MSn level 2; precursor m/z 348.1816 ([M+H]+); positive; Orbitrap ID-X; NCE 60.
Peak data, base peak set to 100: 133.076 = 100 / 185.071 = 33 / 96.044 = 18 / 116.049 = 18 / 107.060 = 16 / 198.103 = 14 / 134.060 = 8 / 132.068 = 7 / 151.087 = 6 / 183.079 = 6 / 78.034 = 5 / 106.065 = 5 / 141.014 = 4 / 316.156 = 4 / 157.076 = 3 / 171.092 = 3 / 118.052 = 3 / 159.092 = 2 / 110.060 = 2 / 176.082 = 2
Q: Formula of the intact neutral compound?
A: C20H21N5O
Q: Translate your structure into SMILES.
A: CN(C(=O)c1cc(-c2ccccc2)nn1C)C1CN(c2ccccn2)C1
